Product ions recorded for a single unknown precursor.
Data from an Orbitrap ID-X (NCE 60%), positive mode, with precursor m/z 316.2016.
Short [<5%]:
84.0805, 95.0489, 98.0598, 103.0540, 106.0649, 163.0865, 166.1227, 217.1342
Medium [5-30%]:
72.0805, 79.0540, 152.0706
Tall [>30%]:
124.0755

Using [M+H]+, the arithmetic 316.2016 - 1.0073 gives 315.1943 Da for M.
Against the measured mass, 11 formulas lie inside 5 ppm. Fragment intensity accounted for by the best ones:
C18H25N3O2 -1.1 ppm, 100%
C13H26ClN7 +1.6 ppm, 20%
C11H25N9S -3.3 ppm, 26%
C11H22FN9O +3.8 ppm, 90%
C15H26FN3O3 -4.7 ppm, 95%
Record: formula C18H25N3O2; mass accuracy -1.1 ppm; RDBE 8; chosen by fragment support.
Fragments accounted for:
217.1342 C13H17N2O+, loss of C5H9NO
163.0865 C9H11N2O+, loss of C9H15NO
152.0706 C8H10NO2+, loss of C10H16N2
124.0755 C7H10NO+, loss of C11H16N2O
106.0649 C7H8N+, loss of C11H18N2O2
79.0540 C6H7+, loss of C12H19N3O2
72.0805 C4H10N+, loss of C14H16N2O2
Bond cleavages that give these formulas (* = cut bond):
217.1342 *C1CCN(C(=O)c2cc(CC)ccn2)CC1
106.0649 *c1cc(CC)ccn1
72.0805 *N1CCCC1
Pretty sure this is CCc1ccnc(C(=O)N2CCC(C(=O)N3CCCC3)CC2)c1 - formula checks out as C18H25N3O2.
